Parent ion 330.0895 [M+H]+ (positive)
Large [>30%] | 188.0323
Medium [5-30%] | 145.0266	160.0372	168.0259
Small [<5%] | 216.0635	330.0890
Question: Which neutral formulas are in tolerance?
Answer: C8H16F5N3O3S (-3.1 ppm), C14H14F3N3OS (+3.8 ppm), C9H21ClN5O2PS (-6.0 ppm), C19H11N3O3 (+6.6 ppm), C7H15F4N3O7 (-7.3 ppm); 74 CHNOPSFCl formulas within 10 ppm
Question: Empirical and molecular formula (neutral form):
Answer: C14H14F3N3OS
Question: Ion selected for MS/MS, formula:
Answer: C14H15F3N3OS+
Question: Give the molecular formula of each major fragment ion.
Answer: 188.0323 C8H5F3NO+, 168.0259 C8H4F2NO+, 160.0372 C7H5F3N+
Question: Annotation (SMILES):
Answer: CCc1nnsc1C(=O)N(CC)c1ccc(C(F)(F)F)cc1
Question: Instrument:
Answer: Bruker timsTOF Pro 2
Question: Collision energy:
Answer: 40 eV
